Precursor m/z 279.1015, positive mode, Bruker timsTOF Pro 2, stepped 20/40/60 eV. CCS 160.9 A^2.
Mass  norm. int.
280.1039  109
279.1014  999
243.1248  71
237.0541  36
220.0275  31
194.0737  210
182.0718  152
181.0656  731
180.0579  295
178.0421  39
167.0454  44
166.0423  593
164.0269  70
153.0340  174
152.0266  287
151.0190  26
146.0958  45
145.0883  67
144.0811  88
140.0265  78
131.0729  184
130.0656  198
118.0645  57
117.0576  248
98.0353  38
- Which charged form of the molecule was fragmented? [M+H]+
- What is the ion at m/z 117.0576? C8H7N+
- Mass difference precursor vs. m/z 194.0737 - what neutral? C2H3N3O
- Give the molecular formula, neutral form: C13H15ClN4O
- Index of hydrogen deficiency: 8
- SMILES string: Clc1cccc2c1CCCCN2Cc1nc(=O)[nH][nH]1
- Name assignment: 5-[(6-chloro-2,3,4,5-tetrahydro-1H-1-benzazepin-1-yl)methyl]-2,3-dihydro-1H-1,2,4-triazol-3-one
